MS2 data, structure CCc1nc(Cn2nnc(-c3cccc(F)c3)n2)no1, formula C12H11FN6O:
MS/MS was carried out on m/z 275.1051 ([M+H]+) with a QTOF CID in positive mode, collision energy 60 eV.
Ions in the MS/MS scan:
74.016;164
75.024;117
80.050;164
81.058;212
95.030;999
111.056;151
122.041;711
134.042;46
Collision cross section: 162.7
